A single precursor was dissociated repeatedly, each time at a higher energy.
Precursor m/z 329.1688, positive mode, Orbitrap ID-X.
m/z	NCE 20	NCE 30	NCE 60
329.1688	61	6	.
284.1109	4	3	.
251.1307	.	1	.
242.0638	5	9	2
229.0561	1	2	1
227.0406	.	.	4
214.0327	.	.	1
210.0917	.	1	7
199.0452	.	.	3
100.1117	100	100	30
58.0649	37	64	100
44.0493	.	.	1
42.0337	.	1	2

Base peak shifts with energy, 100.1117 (C6H14N+) first, then 58.0649 (C3H8N+) at the top of the ramp.
Q: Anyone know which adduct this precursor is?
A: [M+H]+
Q: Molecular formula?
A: C19H24N2OS
Q: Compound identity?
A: Levomepromazine
Q: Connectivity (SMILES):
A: COc1ccc2c(c1)N(CC(C)CN(C)C)c1ccccc1S2
